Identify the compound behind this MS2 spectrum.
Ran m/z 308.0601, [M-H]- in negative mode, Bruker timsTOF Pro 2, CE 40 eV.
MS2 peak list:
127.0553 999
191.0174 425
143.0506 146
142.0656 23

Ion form [M-H]-; neutral M computed as 308.0601 + 1.0073 = 309.0674.
formula_candidates=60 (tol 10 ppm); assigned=C14H15NO5S; error=+0.9 ppm; rdbe=8
Annotated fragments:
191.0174 C10H7O2S-, loss of C4H7NO3
127.0553 C10H7-, loss of C4H7NO5S
Likely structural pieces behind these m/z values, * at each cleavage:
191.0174 *S(=O)(=O)c1ccc2ccccc2c1
127.0553 *c1ccc2ccccc2c1
The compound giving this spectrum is 3-hydroxy-2-(naphthalene-2-sulfonamido)butanoic acid, C14H15NO5S, SMILES CC(O)C(NS(=O)(=O)c1ccc2ccccc2c1)C(=O)O.
